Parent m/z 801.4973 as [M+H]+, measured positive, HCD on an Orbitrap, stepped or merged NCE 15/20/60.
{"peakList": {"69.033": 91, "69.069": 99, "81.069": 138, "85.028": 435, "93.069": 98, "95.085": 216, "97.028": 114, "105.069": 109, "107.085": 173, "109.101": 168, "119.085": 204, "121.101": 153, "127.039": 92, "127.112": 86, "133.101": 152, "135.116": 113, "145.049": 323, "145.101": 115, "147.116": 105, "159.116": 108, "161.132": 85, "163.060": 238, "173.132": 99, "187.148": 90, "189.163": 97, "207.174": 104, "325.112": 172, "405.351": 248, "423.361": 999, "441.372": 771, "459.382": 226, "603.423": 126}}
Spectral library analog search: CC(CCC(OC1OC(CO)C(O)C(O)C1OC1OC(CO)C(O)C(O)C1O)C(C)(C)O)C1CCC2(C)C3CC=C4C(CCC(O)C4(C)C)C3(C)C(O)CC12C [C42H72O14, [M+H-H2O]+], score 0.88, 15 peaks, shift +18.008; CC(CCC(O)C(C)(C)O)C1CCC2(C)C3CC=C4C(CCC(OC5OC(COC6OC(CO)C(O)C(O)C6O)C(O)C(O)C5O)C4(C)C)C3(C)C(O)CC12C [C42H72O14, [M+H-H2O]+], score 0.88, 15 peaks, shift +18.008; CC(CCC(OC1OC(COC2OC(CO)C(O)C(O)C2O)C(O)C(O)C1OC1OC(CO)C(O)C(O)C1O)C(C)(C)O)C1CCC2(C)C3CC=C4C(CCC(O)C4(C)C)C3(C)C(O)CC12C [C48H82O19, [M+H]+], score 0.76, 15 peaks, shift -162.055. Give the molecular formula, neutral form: C42H72O14. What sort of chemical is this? Lipids and lipid-like molecules > Steroids and steroid derivatives. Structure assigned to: Mogroside IIA1. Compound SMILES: CC(CCC(OC1OC(COC2OC(CO)C(O)C(O)C2O)C(O)C(O)C1O)C(C)(C)O)C1CCC2(C)C3CC=C4C(CCC(O)C4(C)C)C3(C)C(O)CC12C.
